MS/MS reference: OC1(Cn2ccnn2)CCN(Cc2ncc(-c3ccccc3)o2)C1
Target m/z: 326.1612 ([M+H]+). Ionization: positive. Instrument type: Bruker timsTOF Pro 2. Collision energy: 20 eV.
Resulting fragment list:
158.0607 100
326.1621 42
181.1091 25
103.0549 8
153.1029 2
